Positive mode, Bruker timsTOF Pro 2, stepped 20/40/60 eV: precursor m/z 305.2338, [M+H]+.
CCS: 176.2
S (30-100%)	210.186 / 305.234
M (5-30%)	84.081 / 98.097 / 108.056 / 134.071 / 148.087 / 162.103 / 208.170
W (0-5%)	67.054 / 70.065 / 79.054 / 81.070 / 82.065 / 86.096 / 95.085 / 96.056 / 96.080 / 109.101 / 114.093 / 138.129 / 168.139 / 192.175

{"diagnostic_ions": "84.081 = tetrahydropyridinium (piperidine type)", "formula": "C17H28N4O", "rdbe": "6", "groups": "alcohol, tertiary amine, aniline nitrogen, piperidine", "name": "1-cyclopentyl-3-{4-[(pyridazin-3-yl)amino]piperidin-1-yl}propan-2-ol", "smiles": "OC(CC1CCCC1)CN1CCC(Nc2cccnn2)CC1"}
